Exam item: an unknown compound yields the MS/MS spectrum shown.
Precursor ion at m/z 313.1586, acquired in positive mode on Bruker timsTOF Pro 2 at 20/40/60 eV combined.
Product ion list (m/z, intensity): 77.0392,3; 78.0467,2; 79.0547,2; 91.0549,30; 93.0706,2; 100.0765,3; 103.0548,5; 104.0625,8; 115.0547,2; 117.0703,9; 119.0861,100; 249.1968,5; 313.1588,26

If [M+H]+ is correct, the neutral compound is 313.1586 - 1.0073 = 312.1513 Da.
Formula: C15H24N2O3S, +1.8 ppm, RDBE 5 (one of 35 candidates at 10 ppm).
The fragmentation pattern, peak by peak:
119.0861 C9H11+, loss of C6H14N2O3S
117.0703 C9H9+, loss of C6H16N2O3S
104.0625 C8H8+, loss of C7H17N2O3S
103.0548 C8H7+, loss of C7H18N2O3S
91.0549 C7H7+, loss of C8H18N2O3S; benzyl/tropylium
77.0392 C6H5+, loss of C9H20N2O3S; phenyl
Fragments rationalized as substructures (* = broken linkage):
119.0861 *Cc1ccc(CC)cc1
117.0703 *Cc1ccc(CC)cc1
104.0625 *c1ccc(CC)cc1
103.0548 *c1ccc(CC)cc1
Conclusion: 1-(4-ethylphenyl)-N-[(4-methylmorpholin-2-yl)methyl]methanesulfonamide, C15H24N2O3S, CCc1ccc(CS(=O)(=O)NCC2CN(C)CCO2)cc1.
